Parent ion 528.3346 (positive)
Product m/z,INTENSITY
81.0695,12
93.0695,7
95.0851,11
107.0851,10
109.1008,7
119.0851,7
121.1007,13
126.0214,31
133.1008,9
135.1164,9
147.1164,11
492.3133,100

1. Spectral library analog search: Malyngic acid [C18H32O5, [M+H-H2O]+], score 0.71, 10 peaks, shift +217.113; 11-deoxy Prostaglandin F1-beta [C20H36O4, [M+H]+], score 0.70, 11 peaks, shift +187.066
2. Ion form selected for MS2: [M+H]+
3. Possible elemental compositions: C20H45N7O9 (-1.0 ppm), C28H49NO6S (-1.4 ppm), C25H46F4N3O2P (+1.8 ppm), C23H43FN9O2P (+2.3 ppm), C24H46ClN9S (-2.3 ppm); 56 CHNOPSFCl formulas within 5 ppm
4. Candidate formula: C28H49NO6S
5. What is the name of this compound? Tauro-Obeticholic acid
6. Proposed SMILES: CCC1C(O)C2C3CCC(C(C)CCC(=O)NCCS(=O)(=O)O)C3(C)CCC2C2(C)CCC(O)CC12
7. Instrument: Orbitrap ID-X
8. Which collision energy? stepped or merged NCE 15/20/60
